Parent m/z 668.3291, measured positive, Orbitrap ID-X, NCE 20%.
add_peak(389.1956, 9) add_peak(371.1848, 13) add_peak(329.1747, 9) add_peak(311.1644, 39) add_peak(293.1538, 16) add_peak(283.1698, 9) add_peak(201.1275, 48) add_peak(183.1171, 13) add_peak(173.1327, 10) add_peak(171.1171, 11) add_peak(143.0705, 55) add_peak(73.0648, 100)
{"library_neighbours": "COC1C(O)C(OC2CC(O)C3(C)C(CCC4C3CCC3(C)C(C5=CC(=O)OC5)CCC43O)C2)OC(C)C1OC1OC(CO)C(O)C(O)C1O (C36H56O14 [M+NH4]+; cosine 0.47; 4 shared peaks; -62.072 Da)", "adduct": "[M+NH4]+", "neutral_mass": "650.2938", "formula": "C33H46O13", "class": "Pentacarboxylic acids and derivatives", "groups": "ester, epoxide", "smiles": "CCC(C)(OC(C)=O)C(=O)OC1C(OC(C)=O)CC2C(C)(C3CC4C=COC4O3)C(C)CC(OC(C)=O)C2(COC(C)=O)C12CO2", "name": "Clerodendrin b acetate", "reported_from": "Volkameria inermis"}
